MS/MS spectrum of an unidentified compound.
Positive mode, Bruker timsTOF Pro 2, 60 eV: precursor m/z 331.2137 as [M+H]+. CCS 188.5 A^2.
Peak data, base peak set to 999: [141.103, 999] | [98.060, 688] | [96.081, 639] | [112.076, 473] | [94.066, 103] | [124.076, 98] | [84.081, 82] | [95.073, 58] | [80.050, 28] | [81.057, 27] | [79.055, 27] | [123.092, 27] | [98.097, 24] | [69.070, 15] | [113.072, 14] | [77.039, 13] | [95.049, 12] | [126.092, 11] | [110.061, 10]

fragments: 141.103 C7H13N2O+; 124.076 C7H10NO+; 112.076 C6H10NO+; 98.060 C5H8NO+; 96.081 C6H10N+; 95.073 C6H9N+; 94.066 C6H8N+; 84.081 C5H10N+
formula: C18H26N4O2
smiles: NC(=O)C1CCN(CC(=O)N2CCN(c3ccccc3)CC2)CC1
